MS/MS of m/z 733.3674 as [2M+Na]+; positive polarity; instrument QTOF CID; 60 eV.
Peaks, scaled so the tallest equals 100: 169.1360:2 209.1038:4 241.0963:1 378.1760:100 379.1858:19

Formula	C20H25N3O3
Rdbe	10
Smiles	CN(CC1CC(O)C1)C(=O)C1CCOC1c1nccn1-c1ccccc1
Name	(2R,3R)-N-[(3-hydroxycyclobutyl)methyl]-N-methyl-2-(1-phenyl-1H-imidazol-2-yl)oxolane-3-carboxamide
